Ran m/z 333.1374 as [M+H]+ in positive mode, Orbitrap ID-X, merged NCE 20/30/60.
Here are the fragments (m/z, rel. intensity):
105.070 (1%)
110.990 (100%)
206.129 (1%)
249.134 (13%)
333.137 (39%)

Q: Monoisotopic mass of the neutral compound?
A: 332.1307
Q: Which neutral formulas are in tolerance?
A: C14H22FN2O4P (0.0 ppm), C16H20N4O2S (-1.7 ppm), C24H16N2 (-3.7 ppm); 31 CHNOPSFCl formulas within 5 ppm
Q: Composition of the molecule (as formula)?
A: C16H20N4O2S
Q: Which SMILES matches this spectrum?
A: Cn1nc(C2CCN(C(=O)c3cccs3)CC2)n(C2CC2)c1=O
